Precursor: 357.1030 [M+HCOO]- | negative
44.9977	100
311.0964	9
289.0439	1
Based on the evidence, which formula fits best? C16H16N4OS
Major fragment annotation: 311.0964 C16H15N4OS-
Please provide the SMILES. Cn1cc(-c2cncc(CNC(=O)Cc3ccsc3)c2)cn1
Which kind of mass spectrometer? Orbitrap ID-X
CE: merged NCE 15/20/60
